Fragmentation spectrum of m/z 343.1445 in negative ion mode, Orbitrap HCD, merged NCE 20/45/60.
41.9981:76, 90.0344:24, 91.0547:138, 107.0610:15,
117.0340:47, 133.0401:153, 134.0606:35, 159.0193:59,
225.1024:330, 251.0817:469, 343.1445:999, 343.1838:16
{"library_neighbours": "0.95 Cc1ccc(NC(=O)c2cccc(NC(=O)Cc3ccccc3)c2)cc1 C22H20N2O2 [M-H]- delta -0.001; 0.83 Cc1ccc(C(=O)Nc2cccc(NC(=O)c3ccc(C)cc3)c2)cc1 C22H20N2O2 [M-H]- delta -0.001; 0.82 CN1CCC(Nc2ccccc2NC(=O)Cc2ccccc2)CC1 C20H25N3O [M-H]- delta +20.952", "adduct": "[M-H]-", "formula": "C22H20N2O2", "precursor_ion": "C22H19N2O2-", "fragments": "251.0817 C15H11N2O2-; 225.1024 C14H13N2O-; 133.0401 C7H5N2O-", "smiles": "Cc1ccccc1C(=O)Nc1cccc(NC(=O)Cc2ccccc2)c1"}
